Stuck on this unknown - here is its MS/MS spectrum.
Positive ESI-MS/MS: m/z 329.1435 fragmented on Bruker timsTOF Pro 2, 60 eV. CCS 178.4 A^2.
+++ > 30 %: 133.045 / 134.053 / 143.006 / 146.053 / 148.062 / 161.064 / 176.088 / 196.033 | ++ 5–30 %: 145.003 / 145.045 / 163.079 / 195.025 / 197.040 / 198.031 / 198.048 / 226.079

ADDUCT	[M+H]+
NEUTRAL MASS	328.1354
FRAGMENTS	176.088 C11H11FN+, 161.064 C10H8FN+, 146.053 C10H7F+, 134.053 C9H7F+, 133.045 C9H6F+
FORMULA	C16H22ClFN2O2
SMILES	CCN1CCC(NC(=O)C(C)OC)C1c1ccc(Cl)c(F)c1
